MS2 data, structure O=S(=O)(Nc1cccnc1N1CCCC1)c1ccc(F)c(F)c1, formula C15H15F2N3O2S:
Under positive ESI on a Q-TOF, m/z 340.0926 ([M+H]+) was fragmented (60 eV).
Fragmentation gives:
67.0420:3 70.0655:8 80.0498:2 93.0452:4 94.0532:8 107.0607:2 108.0690:25 119.0611:19 120.0565:100 121.0767:28 134.0719:20 145.0765:2
